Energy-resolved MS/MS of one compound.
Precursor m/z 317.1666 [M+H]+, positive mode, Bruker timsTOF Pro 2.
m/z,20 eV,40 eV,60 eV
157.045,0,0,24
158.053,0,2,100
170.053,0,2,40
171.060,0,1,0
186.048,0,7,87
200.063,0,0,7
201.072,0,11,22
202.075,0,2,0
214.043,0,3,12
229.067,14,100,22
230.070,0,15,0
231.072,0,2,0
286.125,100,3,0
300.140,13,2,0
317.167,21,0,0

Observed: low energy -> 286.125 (C17H17FNO2+) base peak; high energy -> 158.053 (C11H7F+) base peak.
- What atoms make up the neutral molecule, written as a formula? C18H21FN2O2
- Predicted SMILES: COc1ccc(-c2ccc(C(=O)N(C)C(C)CN)c(F)c2)cc1
